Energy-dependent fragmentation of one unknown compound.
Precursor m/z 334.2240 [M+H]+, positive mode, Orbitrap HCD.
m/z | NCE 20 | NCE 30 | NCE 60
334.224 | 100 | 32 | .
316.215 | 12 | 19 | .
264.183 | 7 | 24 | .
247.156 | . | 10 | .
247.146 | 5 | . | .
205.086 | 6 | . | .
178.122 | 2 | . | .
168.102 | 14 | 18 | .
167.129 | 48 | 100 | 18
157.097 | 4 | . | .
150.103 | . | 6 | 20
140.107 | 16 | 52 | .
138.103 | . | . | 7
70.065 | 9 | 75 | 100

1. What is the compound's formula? C17H27N5O2
2. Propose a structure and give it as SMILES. CCCC(=O)N1CCCC1C(=O)NCc1nnc2n1CCCCC2
